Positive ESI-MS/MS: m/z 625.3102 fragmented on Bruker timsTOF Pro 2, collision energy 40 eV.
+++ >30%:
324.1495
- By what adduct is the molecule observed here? [2M+Na]+
- Best-fit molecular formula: C14H21F2N3O2
